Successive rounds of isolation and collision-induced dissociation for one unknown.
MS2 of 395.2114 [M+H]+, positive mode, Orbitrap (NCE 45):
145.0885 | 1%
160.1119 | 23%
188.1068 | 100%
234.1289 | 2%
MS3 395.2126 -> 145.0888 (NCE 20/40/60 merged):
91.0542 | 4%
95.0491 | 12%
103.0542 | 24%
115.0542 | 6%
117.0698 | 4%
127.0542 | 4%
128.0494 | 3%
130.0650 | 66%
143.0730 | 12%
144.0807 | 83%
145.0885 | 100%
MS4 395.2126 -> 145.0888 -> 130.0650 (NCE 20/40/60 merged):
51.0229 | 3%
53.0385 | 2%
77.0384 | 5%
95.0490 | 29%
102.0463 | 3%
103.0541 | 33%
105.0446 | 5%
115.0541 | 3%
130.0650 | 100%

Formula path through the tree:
C24H28FN2O2+ -(C14H17FNO2)-> C10H11N+ -(CH3)-> C9H8N+
FORMULA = C24H27FN2O2
SMILES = CC1(C)C(=O)N(CCN2CCC(C(=O)c3ccc(F)cc3)CC2)c2ccccc21
